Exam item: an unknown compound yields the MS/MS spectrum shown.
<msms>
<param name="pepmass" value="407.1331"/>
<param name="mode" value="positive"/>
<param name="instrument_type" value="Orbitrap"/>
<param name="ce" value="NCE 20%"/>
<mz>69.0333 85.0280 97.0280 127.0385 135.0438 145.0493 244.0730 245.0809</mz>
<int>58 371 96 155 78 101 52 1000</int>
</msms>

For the [M+H]+ case the neutral comes to 407.1331 - 1.0073 = 406.1258 Da.
Considering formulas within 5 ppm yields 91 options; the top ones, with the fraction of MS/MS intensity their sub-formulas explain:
C14H15FN10O4 -0.9 ppm, 100%
C20H22O9 -1.4 ppm, 100%
C16H18F4N4O4 -1.5 ppm, 100%
C21H23FO5S +2.0 ppm, 100%
Result: C20H22O9 (-1.4 ppm, RDBE 10). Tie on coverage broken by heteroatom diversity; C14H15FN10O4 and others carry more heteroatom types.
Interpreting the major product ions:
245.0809 C14H13O4+, loss of an anhydrohexose (C6H10O5)
145.0493 C6H9O4+, loss of C14H14O5
135.0438 C8H7O2+, loss of C12H16O7
127.0385 C6H7O3+, loss of C14H16O6
97.0280 C5H5O2+, loss of C15H18O7
85.0280 C4H5O2+, loss of C16H18O7
69.0333 C4H5O+, loss of C16H18O8
Natural-product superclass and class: Shikimates and Phenylpropanoids; Stilbenoids
Identified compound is Astringin; C20H22O9; c1(O)ccc(C=Cc2cc(O)cc(OC3OC(CO)C(O)C(O)C3O)c2)cc1O
